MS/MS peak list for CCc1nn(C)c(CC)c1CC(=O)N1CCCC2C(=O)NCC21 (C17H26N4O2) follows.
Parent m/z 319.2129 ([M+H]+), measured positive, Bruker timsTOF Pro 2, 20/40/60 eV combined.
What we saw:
>30%: 151.124 [C9H15N2+] 319.213 [C17H27N4O2+]. 5-30%: 123.092 [C7H11N2+] 136.100 [C8H12N2+] 179.118 [C10H15N2O+]. <5%: 135.092 [C8H11N2+] 137.107 [C8H13N2+] 141.103 [C7H13N2O+].
CCS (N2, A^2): 183.7
